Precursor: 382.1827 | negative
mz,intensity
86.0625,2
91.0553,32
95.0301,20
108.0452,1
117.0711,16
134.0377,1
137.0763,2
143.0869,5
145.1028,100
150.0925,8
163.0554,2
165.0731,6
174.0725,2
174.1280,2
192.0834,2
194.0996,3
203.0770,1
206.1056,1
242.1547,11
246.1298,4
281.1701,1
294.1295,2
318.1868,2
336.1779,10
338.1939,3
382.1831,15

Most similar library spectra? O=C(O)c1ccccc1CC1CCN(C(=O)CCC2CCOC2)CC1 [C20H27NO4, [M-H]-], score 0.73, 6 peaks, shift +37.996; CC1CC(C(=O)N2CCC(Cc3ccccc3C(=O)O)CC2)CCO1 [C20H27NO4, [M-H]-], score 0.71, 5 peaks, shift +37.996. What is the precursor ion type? [M-H]-. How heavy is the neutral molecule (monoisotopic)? 383.1897. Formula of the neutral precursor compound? C23H26FNO3. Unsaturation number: 11. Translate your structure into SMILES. CC(C)(C(=O)N1CCC(Cc2ccccc2C(=O)O)CC1)c1ccc(F)cc1. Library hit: 2-({1-[2-(4-fluorophenyl)-2-methylpropanoyl]piperidin-4-yl}methyl)benzoic acid. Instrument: Bruker timsTOF Pro 2. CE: 40 eV. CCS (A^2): 195.7.
